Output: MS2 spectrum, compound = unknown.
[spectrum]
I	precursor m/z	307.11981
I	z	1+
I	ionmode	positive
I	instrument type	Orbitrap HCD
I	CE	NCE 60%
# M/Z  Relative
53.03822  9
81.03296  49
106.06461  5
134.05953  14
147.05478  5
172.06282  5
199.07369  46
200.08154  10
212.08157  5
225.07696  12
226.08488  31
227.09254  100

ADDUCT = [M+H]+
NEUTRAL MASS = 306.1117
PRECURSOR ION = C17H15N4O2+
FRAGMENTS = 227.09254 C12H11N4O+, 225.07696 C12H9N4O+, 81.03296 C5H5O+
FORMULA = C17H14N4O2
RDBE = 13
GROUPS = phenol; aniline nitrogen; benzene ring; furan; imidazole
NAME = IRAK inhibitor 2
SMILES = c1ccc(CNc2ccc3ncc(-c4ccc(O)cc4)n3n2)o1
